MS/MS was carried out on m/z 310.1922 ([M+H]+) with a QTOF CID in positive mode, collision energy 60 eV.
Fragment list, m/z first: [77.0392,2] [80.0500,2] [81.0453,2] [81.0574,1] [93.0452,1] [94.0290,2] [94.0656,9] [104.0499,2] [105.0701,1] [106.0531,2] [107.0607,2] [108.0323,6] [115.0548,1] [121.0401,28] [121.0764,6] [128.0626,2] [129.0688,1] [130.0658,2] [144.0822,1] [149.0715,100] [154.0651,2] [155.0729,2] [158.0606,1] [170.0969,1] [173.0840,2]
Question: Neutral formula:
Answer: C19H23N3O
Question: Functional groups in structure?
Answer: amide, benzene ring, pyrazole
Question: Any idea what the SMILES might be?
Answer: Cc1cc(C)c2c(c1)CCN(C(=O)c1cnn3c1CCCC3)C2
